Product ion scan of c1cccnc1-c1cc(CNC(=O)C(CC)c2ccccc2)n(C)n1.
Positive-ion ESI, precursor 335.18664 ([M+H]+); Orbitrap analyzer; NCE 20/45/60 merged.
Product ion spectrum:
strong (>30%): 130.06491 [C9H8N+] 172.08678 [C10H10N3+] 335.18638 [C20H23N4O+]
medium (5-30%): 91.05396 [C7H7+] 105.06959 [C8H9+] 129.05710 [C9H7N+] 160.08668 [C9H10N3+]
weak (<5%): 68.04919 [C4H6N+] 105.04440 117.05706 [C8H7N+] 119.08524 [C9H11+]
